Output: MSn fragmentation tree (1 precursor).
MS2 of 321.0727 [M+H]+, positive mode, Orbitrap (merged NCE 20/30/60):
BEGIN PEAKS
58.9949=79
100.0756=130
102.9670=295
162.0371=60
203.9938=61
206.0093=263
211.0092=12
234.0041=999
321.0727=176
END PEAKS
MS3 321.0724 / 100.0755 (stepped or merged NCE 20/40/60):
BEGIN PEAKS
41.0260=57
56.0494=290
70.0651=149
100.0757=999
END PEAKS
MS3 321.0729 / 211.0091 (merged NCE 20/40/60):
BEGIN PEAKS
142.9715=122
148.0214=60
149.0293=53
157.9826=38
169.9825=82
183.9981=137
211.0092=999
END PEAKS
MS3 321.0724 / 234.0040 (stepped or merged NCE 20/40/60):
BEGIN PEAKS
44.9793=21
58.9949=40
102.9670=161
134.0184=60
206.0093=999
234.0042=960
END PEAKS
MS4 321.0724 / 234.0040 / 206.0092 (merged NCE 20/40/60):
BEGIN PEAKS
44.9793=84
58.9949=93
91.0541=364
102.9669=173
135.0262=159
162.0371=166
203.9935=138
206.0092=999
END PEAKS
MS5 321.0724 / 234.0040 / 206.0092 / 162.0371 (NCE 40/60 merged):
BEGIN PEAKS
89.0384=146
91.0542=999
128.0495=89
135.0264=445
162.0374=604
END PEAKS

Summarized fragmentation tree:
C15H17N2O2S2+, minus C10H7NOS2 gives C5H10NO+
C15H17N2O2S2+, minus C4H9NO gives C11H8NOS2+, minus CO gives C10H8NS2+, minus CS gives C9H8NS+
Question: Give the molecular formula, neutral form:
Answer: C15H16N2O2S2
Question: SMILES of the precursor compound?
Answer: c1sc(SCC(=O)N2CCOCC2)nc1-c1ccccc1
